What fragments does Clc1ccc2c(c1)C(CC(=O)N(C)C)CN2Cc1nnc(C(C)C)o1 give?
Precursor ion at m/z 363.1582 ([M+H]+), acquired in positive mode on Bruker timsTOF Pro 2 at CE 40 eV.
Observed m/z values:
          mz        I (%)
      72.046            3
     131.074            3
     143.074            7
     152.027            4
     164.027           30
     166.043          100
     170.060            4
     178.042           51
     180.058            3
     206.037           18
     208.053           24
     251.095           82
CCS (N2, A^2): 184.7
